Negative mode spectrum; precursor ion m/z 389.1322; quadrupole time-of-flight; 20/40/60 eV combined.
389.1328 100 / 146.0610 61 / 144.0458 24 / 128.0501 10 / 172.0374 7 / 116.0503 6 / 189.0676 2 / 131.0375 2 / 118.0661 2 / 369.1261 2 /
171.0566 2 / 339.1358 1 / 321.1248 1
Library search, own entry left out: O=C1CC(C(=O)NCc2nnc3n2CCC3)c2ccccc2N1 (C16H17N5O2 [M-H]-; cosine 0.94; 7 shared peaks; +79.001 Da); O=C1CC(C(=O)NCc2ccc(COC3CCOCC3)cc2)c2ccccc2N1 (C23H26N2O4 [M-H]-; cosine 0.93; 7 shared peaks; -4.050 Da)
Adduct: [M-H]-
Formula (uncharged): C20H20F2N2O4
Which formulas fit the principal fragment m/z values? 146.0610 C9H8NO-; 144.0458 C9H6NO-; 128.0501 C9H6N-; 116.0503 C8H6N-
2D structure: COc1ccc(CCNC(=O)C2CC(=O)Nc3ccccc32)cc1OC(F)F
